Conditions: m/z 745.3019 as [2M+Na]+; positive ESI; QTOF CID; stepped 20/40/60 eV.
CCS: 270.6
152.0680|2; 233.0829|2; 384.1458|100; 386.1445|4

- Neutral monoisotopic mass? 361.1557
- Neutral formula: C19H24ClN3O2
- Molecular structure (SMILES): Cc1nn(Cc2ccccc2Cl)c(C)c1CN(C)C(=O)C1CCCO1
